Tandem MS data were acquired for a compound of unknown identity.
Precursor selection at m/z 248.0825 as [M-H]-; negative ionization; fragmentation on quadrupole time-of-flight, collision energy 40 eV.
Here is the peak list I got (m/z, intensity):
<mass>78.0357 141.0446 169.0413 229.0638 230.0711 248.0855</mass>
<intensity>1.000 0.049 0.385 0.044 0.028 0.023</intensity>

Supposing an [M-H]- ion, M works out to 248.0825 + 1.0073 = 249.0898 Da.
Within 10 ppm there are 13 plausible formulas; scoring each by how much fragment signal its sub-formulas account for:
C7H15N5O3S +0.9 ppm, 100%
C15H11N3O -1.7 ppm, 100%
C12H12FN3O2 -6.3 ppm, 100%
Fragment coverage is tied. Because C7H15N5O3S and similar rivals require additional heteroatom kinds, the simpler C15H11N3O is chosen (-1.7 ppm; RDBE 12).
Working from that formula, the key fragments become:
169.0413 C10H5N2O-, loss of C5H5N
141.0446 C9H5N2-, loss of C6H5NO
78.0357 C5H4N-, loss of C10H6N2O
Annotated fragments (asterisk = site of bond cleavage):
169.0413 *C(=O)Nc1cccc2ncccc12
141.0446 *Nc1cccc2ncccc12
78.0357 *c1cccnc1
Compound: O=C(Nc1cccc2ncccc12)c1cccnc1; Formula: C15H11N3O
